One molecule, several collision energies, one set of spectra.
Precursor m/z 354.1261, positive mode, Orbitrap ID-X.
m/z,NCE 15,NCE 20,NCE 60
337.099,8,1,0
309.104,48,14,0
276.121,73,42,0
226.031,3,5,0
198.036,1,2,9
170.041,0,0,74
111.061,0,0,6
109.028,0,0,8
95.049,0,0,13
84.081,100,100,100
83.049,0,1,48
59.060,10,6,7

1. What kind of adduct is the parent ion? [M+H]+
2. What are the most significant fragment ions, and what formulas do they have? 309.104 C15H15F2N2O3+, 170.041 C8H6F2NO+, 95.049 C6H7O+, 84.081 C5H10N+, 83.049 C5H7O+, 59.060 C2H7N2+
3. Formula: C16H17F2N3O4
4. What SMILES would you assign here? NC(=O)C1(NC(=O)CN2C(=O)C(F)(F)Oc3ccccc32)CCCC1
